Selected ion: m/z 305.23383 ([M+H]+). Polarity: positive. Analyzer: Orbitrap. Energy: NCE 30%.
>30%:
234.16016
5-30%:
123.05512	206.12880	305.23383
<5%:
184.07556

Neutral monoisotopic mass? 304.2263. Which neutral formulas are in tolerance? C17H28N4O (+0.8 ppm), C14H29FN4O2 (-3.0 ppm), C15H33N2O2P (-4.6 ppm); 4 CHNOPSFCl formulas within 5 ppm. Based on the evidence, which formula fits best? C17H28N4O. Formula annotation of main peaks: 234.16016 C13H20N3O+; 206.12880 C11H16N3O+; 123.05512 C6H7N2O+. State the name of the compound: 1-(1-ETHYL-1H-PYRAZOLE-5-CARBONYL)-2-[2-(PYRROLIDIN-1-YL)ETHYL]PIPERIDINE. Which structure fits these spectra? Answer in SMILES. CCn1nccc1C(=O)N1CCCCC1CCN1CCCC1.
